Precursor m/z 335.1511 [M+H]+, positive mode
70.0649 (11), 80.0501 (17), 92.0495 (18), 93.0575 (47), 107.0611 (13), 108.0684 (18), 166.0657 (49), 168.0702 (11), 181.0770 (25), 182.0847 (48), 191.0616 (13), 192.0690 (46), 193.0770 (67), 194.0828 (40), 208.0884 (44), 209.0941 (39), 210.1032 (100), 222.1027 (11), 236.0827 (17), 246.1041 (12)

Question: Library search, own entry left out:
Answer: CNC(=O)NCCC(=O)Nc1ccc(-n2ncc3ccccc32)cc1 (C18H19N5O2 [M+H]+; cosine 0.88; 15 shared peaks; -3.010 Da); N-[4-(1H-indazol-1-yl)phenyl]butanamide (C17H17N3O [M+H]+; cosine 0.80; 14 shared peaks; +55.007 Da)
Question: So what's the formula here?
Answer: C19H18N4O2
Question: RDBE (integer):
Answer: 13
Question: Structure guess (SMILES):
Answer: O=C1CCC(C(=O)Nc2ccc(-n3ncc4ccccc43)cc2)CN1
Question: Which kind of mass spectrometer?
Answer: Bruker timsTOF Pro 2
Question: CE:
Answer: 60 eV
Question: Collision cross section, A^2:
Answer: 178.7
